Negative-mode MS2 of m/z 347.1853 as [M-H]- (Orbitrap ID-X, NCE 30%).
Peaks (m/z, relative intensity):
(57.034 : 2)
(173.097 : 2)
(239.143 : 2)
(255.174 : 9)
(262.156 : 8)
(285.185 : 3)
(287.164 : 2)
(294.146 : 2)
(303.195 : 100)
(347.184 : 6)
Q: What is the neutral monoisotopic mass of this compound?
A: 348.1937
Q: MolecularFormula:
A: C20H28O5
Q: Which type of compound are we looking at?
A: Terpene lactones
Q: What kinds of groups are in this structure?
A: lactone; ketone; alcohol
Q: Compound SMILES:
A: C=C1CCC2C(C)(CO)C(O)CCC2(C)C1CC(=O)C1=CCOC1=O
